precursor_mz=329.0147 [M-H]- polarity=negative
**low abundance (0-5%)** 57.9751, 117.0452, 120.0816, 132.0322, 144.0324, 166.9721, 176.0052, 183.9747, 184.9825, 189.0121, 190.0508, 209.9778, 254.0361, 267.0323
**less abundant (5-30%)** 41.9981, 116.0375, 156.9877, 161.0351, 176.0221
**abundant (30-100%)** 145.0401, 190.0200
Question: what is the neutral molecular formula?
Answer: C16H11ClN2O2S
Question: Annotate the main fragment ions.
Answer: 190.0200 C9H6N2OS-, 156.9877 C7H6ClS-, 145.0401 C8H5N2O-, 116.0375 C7H4N2-, 41.9981 CNO-
Question: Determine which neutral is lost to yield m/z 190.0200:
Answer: C7H4ClO
Question: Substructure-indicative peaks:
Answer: 41.9981 = cyanate
Question: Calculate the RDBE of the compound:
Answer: 12
Question: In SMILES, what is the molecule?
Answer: [nH]1c(SCC(=O)c2ccc(Cl)cc2)nc(=O)c2ccccc12
Question: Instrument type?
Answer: Orbitrap ID-X
Question: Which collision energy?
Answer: NCE 60%
